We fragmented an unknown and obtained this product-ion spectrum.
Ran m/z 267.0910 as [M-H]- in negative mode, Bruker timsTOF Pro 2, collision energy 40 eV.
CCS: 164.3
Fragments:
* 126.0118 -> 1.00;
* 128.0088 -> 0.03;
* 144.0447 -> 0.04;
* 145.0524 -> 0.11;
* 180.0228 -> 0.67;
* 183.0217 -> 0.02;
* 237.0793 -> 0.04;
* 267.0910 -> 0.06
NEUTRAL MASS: 268.0979
PRECURSOR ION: C13H16ClN2O2-
FRAGMENTS: 237.0793 C12H14ClN2O-; 180.0228 C9H7ClNO-; 144.0447 C9H6NO-; 126.0118 C6H5ClN-
NEUTRAL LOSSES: CH2O (formaldehyde) to 237.0793, C4H9NO (morpholine) to 180.0228
FORMULA: C13H17ClN2O2
RDBE: 6
GROUPS: amide, tertiary amine, benzene ring, morpholine, aryl chloride
SMILES: CC(C(=O)Nc1cccc(Cl)c1)N1CCOCC1
